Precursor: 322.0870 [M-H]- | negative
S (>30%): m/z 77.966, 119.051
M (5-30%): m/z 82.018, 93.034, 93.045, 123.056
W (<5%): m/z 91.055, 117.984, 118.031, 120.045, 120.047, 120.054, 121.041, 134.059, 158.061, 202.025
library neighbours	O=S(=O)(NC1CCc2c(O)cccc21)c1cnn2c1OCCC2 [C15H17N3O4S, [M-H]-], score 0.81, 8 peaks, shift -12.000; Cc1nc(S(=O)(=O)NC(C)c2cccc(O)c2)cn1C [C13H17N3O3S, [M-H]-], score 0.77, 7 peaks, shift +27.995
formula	C14H17N3O4S
fragments	123.056 C6H7N2O-, 120.045 C7H6NO-, 119.051 C8H7O-, 93.045 C5H5N2-, 93.034 C6H5O-, 82.018 C3H2N2O-, 77.966 NO2S-
rdbe	8
smiles	CC(NS(=O)(=O)c1cnn2c1OCCC2)c1cccc(O)c1
instrument	Bruker timsTOF Pro 2
collision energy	60 eV
ccs	164.6
